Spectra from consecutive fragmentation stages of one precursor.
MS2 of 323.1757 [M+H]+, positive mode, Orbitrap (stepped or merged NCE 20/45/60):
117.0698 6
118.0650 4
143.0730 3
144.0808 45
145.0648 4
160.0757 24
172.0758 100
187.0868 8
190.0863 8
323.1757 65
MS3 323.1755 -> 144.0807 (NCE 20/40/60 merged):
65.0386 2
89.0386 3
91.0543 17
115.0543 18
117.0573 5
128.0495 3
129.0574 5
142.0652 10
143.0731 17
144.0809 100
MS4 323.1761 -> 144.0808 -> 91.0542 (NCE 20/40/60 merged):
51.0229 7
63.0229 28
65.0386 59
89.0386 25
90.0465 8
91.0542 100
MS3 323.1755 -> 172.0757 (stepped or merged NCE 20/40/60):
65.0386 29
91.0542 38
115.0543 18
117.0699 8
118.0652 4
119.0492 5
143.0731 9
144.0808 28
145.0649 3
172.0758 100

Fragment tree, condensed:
C20H23N2O2+ -(C10H13NO2)-> C10H10N+ -(C3H3N)-> C7H7+
C20H23N2O2+ -(C9H13NO)-> C11H10NO+
FORMULA	C20H22N2O2
SMILES	Cc1ccc2[nH]c(CNCCCOc3ccccc3)cc(=O)c2c1
